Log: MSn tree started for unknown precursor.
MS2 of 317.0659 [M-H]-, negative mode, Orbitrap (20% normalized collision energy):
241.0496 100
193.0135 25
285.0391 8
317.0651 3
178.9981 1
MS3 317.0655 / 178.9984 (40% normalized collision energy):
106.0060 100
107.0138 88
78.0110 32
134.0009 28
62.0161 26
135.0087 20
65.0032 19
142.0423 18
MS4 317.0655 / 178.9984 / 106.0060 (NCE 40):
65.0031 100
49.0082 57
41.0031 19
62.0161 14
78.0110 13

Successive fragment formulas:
C16H13O7-, minus C8H10O2 gives C8H3O5-, minus C2HO3 gives C6H2O2-
FORMULA	C16H14O7
SMILES	COC(=O)c1cc(O)cc(O)c1C(=O)c1c(O)cc(C)cc1O
NAME	methyl 2-(2,6-dihydroxy-4-methylbenzoyl)-3,5-dihydroxybenzoate
